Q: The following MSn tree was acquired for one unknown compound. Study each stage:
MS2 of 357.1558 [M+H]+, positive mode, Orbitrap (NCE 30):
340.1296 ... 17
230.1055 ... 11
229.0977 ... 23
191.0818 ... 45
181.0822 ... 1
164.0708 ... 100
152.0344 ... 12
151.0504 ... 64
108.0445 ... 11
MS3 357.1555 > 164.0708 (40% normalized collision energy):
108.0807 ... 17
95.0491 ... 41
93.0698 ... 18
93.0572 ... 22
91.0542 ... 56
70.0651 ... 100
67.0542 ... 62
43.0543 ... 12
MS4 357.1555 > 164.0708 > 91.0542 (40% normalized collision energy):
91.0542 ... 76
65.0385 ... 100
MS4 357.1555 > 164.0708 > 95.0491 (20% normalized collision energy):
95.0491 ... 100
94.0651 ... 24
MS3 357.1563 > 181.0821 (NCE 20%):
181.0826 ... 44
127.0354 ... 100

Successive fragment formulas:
C18H21N4O4+ -(C9H11N3O2)-> C9H10NO2+ -(C3H3NO)-> C6H7O+
Formula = C18H20N4O4
Smiles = CC(C)c1cc(C(=O)N2CC3CC2C3c2ocnc2C(N)=O)cc(=O)[nH]1
Name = 5-{2-[2-hydroxy-6-(propan-2-yl)pyridine-4-carbonyl]-2-azabicyclo[2.1.1]hexan-5-yl}-1,3-oxazole-4-carboxamide
